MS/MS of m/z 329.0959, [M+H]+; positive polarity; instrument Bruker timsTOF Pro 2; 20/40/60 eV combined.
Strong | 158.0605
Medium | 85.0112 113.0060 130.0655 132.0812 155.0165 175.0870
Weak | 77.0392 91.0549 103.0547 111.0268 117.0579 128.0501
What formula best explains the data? C17H16N2O3S
What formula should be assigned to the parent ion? C17H17N2O3S+
Peak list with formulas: 175.0870 C10H11N2O+; 158.0605 C10H8NO+; 132.0812 C9H10N+
Anyone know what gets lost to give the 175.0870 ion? C7H6O2S
Informative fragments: 130.0655 = indolylmethyl (quinolinium); 77.0392 = phenyl
Double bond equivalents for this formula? 11
Proposed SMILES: c1ccc2c(c1)c(C(=O)NC(CC(=O)O)c1cccs1)cn2C
